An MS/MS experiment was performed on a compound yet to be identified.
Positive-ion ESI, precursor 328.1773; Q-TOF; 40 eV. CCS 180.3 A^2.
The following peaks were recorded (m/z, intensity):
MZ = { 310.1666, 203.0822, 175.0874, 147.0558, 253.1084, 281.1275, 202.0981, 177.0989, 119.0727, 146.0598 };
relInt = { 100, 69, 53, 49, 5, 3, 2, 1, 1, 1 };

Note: [M+H]+ assumed; M = 328.1773 - 1.0073 = 327.1700 Da.
Candidates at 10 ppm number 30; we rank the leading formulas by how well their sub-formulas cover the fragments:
C17H21N5O2 +1.5 ppm, 100%
C14H22FN5O3 -2.0 ppm, 98%
C9H23ClFN9O +0.6 ppm, 83%
C17H21N5O2 (+1.5 ppm, RDBE 10) gives the best fit to the product ions.
Product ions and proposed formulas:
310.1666 C17H20N5O+, loss of water (H2O)
253.1084 C14H13N4O+, loss of C3H9NO
203.0822 C11H11N2O2+, loss of C6H11N3
175.0874 C10H11N2O+, loss of C7H11N3O
147.0558 C8H7N2O+, loss of C9H15N3O
Explained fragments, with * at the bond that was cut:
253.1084 *CN(*)c1cccc(C(=O)Nc2cc(CCC)[nH]n2)c1
203.0822 *C(=O)c1cccc(N2CCCNC2=O)c1
175.0874 *c1cccc(N2CCCNC2=O)c1
In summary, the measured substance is CCCc1cc(NC(=O)c2cccc(N3CCCNC3=O)c2)n[nH]1, of composition C17H21N5O2.
